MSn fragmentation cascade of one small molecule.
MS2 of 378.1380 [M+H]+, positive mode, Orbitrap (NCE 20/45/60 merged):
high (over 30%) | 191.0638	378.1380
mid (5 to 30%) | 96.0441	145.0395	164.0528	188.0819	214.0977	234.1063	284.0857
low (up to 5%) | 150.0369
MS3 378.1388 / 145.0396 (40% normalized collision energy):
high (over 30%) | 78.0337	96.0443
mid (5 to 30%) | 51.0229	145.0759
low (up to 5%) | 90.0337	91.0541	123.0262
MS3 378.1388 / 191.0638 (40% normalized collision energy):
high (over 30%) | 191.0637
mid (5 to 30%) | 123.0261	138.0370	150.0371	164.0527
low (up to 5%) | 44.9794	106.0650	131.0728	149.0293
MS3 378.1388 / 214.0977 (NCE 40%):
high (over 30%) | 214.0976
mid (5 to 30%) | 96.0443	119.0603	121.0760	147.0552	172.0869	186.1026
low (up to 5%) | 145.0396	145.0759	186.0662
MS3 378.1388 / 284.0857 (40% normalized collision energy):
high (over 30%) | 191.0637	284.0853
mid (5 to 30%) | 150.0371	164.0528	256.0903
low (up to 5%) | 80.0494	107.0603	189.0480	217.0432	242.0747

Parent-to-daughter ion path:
C20H20N5OS+, minus C12H15N3S gives C8H5N2O+
C20H20N5OS+, minus C10H9N3O gives C10H11N2S+
C20H20N5OS+, minus C8H8N2S gives C12H12N3O+
{"formula": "C20H19N5OS", "smiles": "c1cc(C)c2nc(N3CCN(c4cc(=O)n5ccccc5n4)CC3)sc2c1"}
